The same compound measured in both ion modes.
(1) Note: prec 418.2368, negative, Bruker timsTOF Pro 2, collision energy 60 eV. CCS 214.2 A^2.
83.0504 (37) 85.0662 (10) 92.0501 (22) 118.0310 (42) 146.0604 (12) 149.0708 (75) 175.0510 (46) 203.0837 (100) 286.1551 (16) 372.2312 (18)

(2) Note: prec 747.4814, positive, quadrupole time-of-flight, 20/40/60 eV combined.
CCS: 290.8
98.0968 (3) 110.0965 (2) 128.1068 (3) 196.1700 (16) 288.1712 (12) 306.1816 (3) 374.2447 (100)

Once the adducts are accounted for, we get 373.2386 from 418.2368 as [M+HCOO]-; 373.2371 from 747.4814 as [2M+H]+.
Formula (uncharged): C21H31N3O3. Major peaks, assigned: from the [M+HCOO]- precursor, 203.0837 C11H11N2O2-, 175.0510 C9H7N2O2-, 118.0310 C7H4NO-, 92.0501 C6H6N-, 83.0504 C5H7O-. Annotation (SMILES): CNC(=O)c1cccc(NC(=O)C(C)N2CCC(OC3CCCC3)CC2)c1.
